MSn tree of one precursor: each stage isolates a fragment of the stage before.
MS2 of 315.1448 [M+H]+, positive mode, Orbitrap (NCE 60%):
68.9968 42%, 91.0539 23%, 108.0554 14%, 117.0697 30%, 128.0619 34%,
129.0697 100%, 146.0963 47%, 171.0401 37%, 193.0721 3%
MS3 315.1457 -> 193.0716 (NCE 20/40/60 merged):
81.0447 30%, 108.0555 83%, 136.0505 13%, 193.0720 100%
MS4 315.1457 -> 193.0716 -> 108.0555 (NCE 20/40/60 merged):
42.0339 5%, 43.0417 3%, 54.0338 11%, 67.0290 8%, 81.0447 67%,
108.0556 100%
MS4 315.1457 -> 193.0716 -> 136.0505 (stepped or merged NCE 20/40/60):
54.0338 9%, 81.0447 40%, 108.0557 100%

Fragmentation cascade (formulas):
C16H19N4O3+ -(C8H10O)-> C8H9N4O2+ -(C2H3NO)-> C6H6N3O+
Q: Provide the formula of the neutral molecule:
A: C16H18N4O3
Q: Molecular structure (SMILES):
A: Cn1c(=O)[nH]cc(C(=O)N2CC(N)C(c3ccccc3)C2)c1=O
